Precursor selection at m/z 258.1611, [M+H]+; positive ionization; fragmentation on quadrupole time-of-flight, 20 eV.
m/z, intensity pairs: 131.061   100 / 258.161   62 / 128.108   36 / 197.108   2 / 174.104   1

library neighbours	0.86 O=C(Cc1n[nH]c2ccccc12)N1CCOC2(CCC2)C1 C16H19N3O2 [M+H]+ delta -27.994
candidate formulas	C12H20FN3O2 (-0.5 ppm), C13H24NO2P (-2.5 ppm), C14H24ClNO (-3.2 ppm), C15H19N3O (+3.9 ppm); 9 CHNOPSFCl formulas within 10 ppm
formula	C15H19N3O
precursor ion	C15H20N3O+
rdbe	8
smiles	c1ccc2c(CN3CCOCC3C3CC3)n[nH]c2c1
